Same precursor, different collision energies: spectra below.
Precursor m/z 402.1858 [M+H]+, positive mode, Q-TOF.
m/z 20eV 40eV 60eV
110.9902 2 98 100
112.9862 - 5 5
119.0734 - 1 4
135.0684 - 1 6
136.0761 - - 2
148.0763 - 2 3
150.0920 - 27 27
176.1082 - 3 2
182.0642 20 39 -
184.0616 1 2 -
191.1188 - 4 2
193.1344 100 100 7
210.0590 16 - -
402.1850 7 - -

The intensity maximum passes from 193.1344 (C11H17N2O+) at low energy to 110.9902 (C5H3OS+) at high energy.
Formula: C21H27N3O3S
Smiles: COc1cccc(N2CCN(C(=O)C(NC(=O)c3cccs3)C(C)C)CC2)c1
